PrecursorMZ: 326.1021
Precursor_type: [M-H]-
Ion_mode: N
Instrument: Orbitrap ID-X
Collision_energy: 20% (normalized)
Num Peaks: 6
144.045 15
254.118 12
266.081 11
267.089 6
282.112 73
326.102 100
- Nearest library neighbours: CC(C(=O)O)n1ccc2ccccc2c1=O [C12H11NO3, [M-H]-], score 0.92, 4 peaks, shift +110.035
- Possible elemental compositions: C11H19F6NOS (+0.7 ppm), C13H18ClN5O3 (-1.3 ppm), C16H19F2NO2S (-3.3 ppm), C18H17NO5 (-4.0 ppm), C9H19FN5O5P (-4.3 ppm); 30 CHNOPSFCl formulas within 5 ppm
- State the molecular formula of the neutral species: C18H17NO5
- Identify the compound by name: tranilast
- Report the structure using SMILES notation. COc1ccc(C=CC(=O)Nc2ccccc2C(=O)O)cc1OC
